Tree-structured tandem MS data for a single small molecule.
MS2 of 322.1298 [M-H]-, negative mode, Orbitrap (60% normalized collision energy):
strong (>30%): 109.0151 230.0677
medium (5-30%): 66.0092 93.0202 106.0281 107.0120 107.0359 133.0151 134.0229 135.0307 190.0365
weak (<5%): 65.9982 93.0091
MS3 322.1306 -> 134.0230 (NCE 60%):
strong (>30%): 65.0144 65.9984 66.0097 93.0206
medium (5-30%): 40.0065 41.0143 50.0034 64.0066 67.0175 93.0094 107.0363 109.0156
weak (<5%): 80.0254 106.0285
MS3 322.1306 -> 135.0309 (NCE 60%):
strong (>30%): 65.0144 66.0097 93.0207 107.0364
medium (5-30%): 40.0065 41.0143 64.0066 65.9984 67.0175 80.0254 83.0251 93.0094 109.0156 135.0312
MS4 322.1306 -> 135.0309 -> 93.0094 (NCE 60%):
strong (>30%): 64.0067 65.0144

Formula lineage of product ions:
C17H16N5O2- -(C12H14NO)-> C5H2N4O-
C17H16N5O2- -(C12H13NO)-> C5H3N4O- -(CH2N2)-> C4HN2O-
Neutral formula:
C17H17N5O2
Inferred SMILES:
n1c[nH]n2c(=O)cc(C(=O)N3CCC(Cc4ccccc4)C3)nc12
